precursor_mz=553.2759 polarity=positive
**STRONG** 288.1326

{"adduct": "[2M+Na]+", "formula": "C13H19N3O3", "instrument": "Bruker timsTOF Pro 2", "collision_energy": "60 eV", "ccs": "246.9"}
